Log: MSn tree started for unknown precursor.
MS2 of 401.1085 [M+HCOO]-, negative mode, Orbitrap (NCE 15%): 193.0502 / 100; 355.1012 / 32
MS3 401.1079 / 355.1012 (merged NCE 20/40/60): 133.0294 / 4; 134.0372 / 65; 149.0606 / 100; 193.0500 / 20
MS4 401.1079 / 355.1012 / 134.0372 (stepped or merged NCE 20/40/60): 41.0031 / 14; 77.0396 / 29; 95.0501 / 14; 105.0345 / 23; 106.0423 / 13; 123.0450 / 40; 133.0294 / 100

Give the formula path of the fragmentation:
C17H21O11-, minus CH2O2 gives C16H19O9-, minus C8H13O7 gives C8H6O2-
1. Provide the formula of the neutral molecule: C16H20O9
2. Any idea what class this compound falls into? Organooxygen compounds / Carbohydrates and carbohydrate conjugates
3. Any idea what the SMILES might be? COc1ccc(C=CC(=O)O)c(OC2OC(CO)C(O)C(O)C2O)c1
4. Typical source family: Asteraceae
